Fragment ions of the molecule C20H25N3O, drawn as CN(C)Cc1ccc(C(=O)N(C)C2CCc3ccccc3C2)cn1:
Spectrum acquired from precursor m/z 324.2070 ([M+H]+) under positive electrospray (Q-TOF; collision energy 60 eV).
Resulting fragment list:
80.050:18[C5H6N+] 92.050:28[C6H6N+] 94.066:29[C6H8N+] 108.045:69[C6H6NO+] 115.055:37[C9H7+] 121.076:40[C7H9N2+] 128.062:37[C10H8+] 129.070:100[C10H9+]
